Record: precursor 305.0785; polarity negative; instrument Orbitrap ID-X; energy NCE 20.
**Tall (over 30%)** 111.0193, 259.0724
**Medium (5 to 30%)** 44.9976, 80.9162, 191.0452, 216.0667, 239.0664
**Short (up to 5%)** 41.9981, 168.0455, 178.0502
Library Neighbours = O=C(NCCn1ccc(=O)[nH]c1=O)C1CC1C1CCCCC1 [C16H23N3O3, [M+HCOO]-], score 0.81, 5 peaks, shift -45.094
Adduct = [M+HCOO]-
Candidate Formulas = C7H18Cl2N4O2 (-1.5 ppm), C10H13FN2O5 (-2.1 ppm), C10H19ClF2OS (-3.9 ppm); 14 CHNOPSFCl formulas within 5 ppm
Formula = C10H13FN2O5
Fragments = 259.0724 C10H12FN2O5-; 239.0664 C10H11N2O5-; 111.0193 C4H3N2O2-
Smiles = C(O)C1OC(n2ccc(=O)[nH]c2=O)C(C)(F)C1O
